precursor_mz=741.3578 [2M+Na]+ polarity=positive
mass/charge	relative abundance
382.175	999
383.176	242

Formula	C19H25N3O4
Instrument	Bruker timsTOF Pro 2
Collision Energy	20 eV
Ccs	270.7
